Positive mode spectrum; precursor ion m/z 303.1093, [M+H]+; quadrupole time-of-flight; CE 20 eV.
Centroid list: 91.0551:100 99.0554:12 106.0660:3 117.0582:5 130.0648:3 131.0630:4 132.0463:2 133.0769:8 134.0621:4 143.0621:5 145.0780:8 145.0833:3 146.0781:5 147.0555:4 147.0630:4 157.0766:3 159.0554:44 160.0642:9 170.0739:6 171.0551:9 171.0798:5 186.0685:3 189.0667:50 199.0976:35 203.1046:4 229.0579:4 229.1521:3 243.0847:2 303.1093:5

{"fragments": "171.0551 C10H7N2O+, 160.0642 C9H8N2O+, 159.0554 C9H7N2O+, 99.0554 C4H7N2O+, 91.0551 C7H7+", "diagnostic_ions": "91.0551 = benzyl/tropylium", "formula": "C14H14N4O4", "groups": "methoxy, benzene ring", "smiles": "COCc1nn(Cc2nc(Cc3ccccc3)no2)c(=O)o1", "name": "3-[(3-benzyl-1,2,4-oxadiazol-5-yl)methyl]-5-(methoxymethyl)-2,3-dihydro-1,3,4-oxadiazol-2-one"}
